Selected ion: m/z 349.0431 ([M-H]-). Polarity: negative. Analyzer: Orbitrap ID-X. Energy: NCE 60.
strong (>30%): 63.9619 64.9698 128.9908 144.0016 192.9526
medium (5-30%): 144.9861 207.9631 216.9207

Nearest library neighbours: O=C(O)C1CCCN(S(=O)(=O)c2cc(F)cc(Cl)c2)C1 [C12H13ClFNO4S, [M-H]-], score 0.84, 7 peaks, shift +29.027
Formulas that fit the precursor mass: C13H16ClFN2O4S (+0.1 ppm), C12H14ClF2N4O2P (-2.1 ppm), C8H20Cl2N6OS2 (-3.8 ppm); 64 CHNOPSFCl formulas within 5 ppm
Neutral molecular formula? C13H16ClFN2O4S
Assigned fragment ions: 192.9526 C6H3ClFO2S-, 128.9908 C6H3ClF-, 63.9619 O2S-
Annotated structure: O=C(O)CN1CCC(NS(=O)(=O)c2cc(F)cc(Cl)c2)CC1
